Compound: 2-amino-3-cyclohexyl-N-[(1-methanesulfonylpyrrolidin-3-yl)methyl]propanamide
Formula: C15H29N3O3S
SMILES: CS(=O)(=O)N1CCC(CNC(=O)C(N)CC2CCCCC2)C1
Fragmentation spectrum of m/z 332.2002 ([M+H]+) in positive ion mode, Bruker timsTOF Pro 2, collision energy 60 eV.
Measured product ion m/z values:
abundant (30-100%):
83.0855; 84.0808
less abundant (5-30%):
67.0541; 82.0652; 108.0119; 109.1017; 126.1281; 162.0587
low abundance (0-5%):
68.0498; 81.0694; 91.0541; 97.1016; 101.1084; 179.0847
